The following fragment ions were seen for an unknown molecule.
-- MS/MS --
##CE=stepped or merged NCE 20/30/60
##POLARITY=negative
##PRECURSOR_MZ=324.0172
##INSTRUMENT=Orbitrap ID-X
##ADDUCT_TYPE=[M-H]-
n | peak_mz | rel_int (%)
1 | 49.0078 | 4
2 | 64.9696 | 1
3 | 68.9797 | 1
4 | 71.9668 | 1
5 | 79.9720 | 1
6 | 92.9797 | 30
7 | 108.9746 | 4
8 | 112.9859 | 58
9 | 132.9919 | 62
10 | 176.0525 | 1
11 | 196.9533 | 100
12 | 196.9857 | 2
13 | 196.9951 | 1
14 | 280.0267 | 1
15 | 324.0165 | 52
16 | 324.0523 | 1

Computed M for [M-H]-: 324.0172 + 1.0073 = 325.0245
Filtering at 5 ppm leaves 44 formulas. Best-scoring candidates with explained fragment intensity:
C11H13F2NO4S2 -2.9 ppm, 100%
C9H13ClFN5OS2 +3.3 ppm, 99%
C11H10F3NO5S +4.0 ppm, 100%
Although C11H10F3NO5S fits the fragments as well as C11H13F2NO4S2 does, the formula is C11H13F2NO4S2 (-2.9 ppm, RDBE 5).
Annotated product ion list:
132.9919 C5H3F2S-, loss of C6H9NO4S
112.9859 C5H2FS-, loss of C6H10FNO4S
92.9797 C5HS-, loss of C6H11F2NO4S
49.0078 C4H-, loss of C7H11F2NO4S2
Fragmentation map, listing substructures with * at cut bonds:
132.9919 *c1cscc1C(F)F
Taken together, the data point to O=C(O)C1CCCCN1S(=O)(=O)c1cscc1C(F)F (C11H13F2NO4S2).
